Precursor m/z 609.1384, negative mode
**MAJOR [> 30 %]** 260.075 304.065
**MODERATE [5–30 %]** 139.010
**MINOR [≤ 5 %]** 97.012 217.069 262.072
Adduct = [2M-H]-
Formula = C15H15NO4S
Fragments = 304.065 C15H14NO4S-, 260.075 C14H14NO2S-, 139.010 C6H5NOS-
Groups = carboxylic acid, amide, methoxy, benzene ring, thiophene
Smiles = COc1ccc(C(NC(=O)Cc2ccsc2)C(=O)O)cc1
Instrument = Bruker timsTOF Pro 2
Collision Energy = stepped 20/40/60 eV
Ccs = 239.1
